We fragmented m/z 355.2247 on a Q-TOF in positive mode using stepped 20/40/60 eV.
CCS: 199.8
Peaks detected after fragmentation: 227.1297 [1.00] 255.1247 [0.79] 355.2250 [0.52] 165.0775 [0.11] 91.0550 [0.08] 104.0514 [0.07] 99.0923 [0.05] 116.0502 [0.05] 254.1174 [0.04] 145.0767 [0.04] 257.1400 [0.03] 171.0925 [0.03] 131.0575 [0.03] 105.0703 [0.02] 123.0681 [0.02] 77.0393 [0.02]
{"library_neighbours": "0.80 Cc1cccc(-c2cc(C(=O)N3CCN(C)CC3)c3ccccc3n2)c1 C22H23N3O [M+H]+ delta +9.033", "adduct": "[M+H]+", "candidate_formulas": "C19H26N6O (+1.7 ppm), C15H31FN2O6 (+2.3 ppm), C17H31N4O2P (-2.9 ppm), C11H30N8O3S (+3.6 ppm); 35 CHNOPSFCl formulas within 10 ppm", "formula": "C19H26N6O", "diagnostic_ions": "91.0550 = benzyl/tropylium", "smiles": "CN1CCN(Cc2ccc(C(=O)Nc3nnc(C4CC4)n3C)cc2)CC1"}
